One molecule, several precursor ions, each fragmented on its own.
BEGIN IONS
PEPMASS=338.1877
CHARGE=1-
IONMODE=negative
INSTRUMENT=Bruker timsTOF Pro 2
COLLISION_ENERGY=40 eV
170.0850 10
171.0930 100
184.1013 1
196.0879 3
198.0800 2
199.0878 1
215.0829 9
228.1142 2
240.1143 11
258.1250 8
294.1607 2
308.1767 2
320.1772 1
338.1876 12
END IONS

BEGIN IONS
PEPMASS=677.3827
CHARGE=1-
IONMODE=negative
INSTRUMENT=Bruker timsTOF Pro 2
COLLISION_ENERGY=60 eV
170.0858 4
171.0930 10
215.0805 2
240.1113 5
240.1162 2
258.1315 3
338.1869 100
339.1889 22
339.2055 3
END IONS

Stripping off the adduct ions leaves 339.1950 from 338.1877 as [M-H]-; 339.1950 from 677.3827 as [2M-H]-.
1. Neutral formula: C20H25N3O2
2. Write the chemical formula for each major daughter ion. from the [M-H]- precursor, 258.1250 C14H16N3O2-; 240.1143 C14H14N3O-; 215.0829 C12H11N2O2-; 171.0930 C11H11N2-; 170.0850 C11H10N2-
3. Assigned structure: Cc1cccc(-c2nc(C(=O)N3CCOCC3CC3CC3)c(C)[nH]2)c1
4. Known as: 3-(cyclopropylmethyl)-4-[5-methyl-2-(3-methylphenyl)-1H-imidazole-4-carbonyl]morpholine
